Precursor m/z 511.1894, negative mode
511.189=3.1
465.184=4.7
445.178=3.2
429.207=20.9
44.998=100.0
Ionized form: [M+HCOO]-
So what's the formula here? C25H32ClFO5
Neutral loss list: CH2O2 (formic acid from the adduct) to 465.184
Which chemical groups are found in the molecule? ester; ketone; alcohol; steroid-type tetracycle
What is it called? Clobetasol propionate
Give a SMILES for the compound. CCC(=O)OC1(C(=O)CCl)C(C)CC2C3CCC4=CC(=O)C=CC4(C)C3(F)C(O)CC21C
Instrument: Orbitrap ID-X
Energy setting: NCE 20%
